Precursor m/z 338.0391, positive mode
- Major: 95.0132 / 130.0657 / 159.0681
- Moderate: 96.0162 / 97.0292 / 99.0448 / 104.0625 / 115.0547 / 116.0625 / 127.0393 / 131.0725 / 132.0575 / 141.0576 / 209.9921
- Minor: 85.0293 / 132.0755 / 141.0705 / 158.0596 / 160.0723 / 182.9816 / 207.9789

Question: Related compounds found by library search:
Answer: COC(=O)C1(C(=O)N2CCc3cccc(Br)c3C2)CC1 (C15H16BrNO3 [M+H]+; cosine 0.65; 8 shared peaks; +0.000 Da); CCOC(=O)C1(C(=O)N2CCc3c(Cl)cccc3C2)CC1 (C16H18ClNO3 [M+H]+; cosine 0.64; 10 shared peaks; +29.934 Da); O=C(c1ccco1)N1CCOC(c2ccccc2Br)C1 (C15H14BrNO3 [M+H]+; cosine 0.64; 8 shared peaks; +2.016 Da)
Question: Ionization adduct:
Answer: [M+H]+
Question: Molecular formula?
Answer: C15H16BrNO3
Question: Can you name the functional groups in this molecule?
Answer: ester, amide, methoxy, benzene ring, aryl bromide
Question: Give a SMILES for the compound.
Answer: COC(=O)C1(C(=O)N2CCc3ccc(Br)cc3C2)CC1
Question: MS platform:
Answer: Bruker timsTOF Pro 2
Question: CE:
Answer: 60 eV
Question: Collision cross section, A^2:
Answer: 168.1
